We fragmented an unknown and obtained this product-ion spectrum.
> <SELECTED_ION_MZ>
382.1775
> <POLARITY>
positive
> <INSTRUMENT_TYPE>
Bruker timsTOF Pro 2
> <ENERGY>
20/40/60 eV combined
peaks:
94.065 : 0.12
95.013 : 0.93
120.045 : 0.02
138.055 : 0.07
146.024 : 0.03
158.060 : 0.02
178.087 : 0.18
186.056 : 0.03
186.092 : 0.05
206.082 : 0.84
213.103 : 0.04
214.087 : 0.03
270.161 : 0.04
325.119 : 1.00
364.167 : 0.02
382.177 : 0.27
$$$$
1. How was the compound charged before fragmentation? [M+H]+
2. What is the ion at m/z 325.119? C18H17N2O4+
3. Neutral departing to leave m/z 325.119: C3H7N
4. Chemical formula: C21H23N3O4
5. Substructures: amide; benzene ring; piperidine; furan
6. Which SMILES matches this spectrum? O=C(NC1CC1)c1cccc(NC(=O)C2CCCN(C(=O)c3ccco3)C2)c1
